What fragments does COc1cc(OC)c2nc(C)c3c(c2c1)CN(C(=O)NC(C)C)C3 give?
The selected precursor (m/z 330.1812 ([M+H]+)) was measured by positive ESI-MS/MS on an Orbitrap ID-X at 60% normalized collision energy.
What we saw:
big peaks: [230.1052]
mid-size peaks: [187.0866; 200.0945; 201.1023; 229.0974; 245.1288]
small peaks: [172.0995; 202.1097]
